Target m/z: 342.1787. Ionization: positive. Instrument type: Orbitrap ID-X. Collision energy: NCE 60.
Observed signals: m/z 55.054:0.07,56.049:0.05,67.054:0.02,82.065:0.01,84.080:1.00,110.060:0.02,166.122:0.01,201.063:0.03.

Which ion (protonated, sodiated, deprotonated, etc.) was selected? [M+H]+
Uncharged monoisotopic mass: 341.1715
Determine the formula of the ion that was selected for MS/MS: C17H23F3N3O+
Q: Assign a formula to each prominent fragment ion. 84.080 C5H10N+; 56.049 C3H6N+; 55.054 C4H7+
The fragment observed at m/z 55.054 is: C4H7+
Which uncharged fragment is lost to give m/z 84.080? C12H13F3N2O
Which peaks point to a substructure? 84.080 = tetrahydropyridinium (piperidine type)
Predicted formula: C17H22F3N3O
From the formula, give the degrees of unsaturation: 7
What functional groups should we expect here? amide; aniline nitrogen; pyridine; piperidine; trifluoromethyl
Top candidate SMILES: CN(c1ncccc1C(F)(F)F)C1CCCN(C(=O)CC2CC2)C1
